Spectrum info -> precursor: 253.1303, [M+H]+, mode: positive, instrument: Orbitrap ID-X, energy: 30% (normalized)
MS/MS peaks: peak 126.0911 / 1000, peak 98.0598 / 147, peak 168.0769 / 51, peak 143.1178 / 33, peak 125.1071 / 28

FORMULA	C11H16N4O3
SMILES	O=C1CC(C(=O)NCCCN2CCCC2=O)=NN1
